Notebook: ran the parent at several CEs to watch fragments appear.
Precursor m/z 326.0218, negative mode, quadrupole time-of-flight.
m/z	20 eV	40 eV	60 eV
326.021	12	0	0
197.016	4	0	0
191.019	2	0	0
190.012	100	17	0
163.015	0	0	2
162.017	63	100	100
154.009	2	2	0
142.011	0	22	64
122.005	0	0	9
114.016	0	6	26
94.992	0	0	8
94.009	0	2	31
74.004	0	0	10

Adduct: [M-H]-
Fragments: 162.017 C6H3F3NO-, 142.011 C6H2F2NO-, 114.016 C5H2F2N-, 74.004 C5N-
Formula: C13H8F3N3O2S
Smiles: O=c1c(C(F)(F)F)cccn1Cc1nc(-c2ccsc2)no1
Name: 1-{[3-(thiophen-3-yl)-1,2,4-oxadiazol-5-yl]methyl}-3-(trifluoromethyl)-1,2-dihydropyridin-2-one
